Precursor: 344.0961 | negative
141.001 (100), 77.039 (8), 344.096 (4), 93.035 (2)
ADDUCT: [M-H]-
FORMULA: C18H19NO4S
FRAGMENTS: 141.001 C6H5O2S-; 77.039 C6H5-
SMILES: O=C(Nc1ccccc1CS(=O)(=O)c1ccccc1)C1CCOC1
INSTRUMENT: Bruker timsTOF Pro 2
COLLISION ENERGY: stepped 20/40/60 eV
CCS: 182.4
